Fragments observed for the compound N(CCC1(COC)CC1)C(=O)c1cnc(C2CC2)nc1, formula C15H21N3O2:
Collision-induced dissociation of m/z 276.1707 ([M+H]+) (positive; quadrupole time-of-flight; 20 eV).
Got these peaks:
| m/z | rel. int. |
|---|---|
| 81.0697 | 90 |
| 147.0557 | 938 |
| 149.0701 | 46 |
| 164.0822 | 317 |
| 176.0824 | 142 |
| 244.1449 | 155 |
| 276.1712 | 999 |
Collision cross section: 170.9
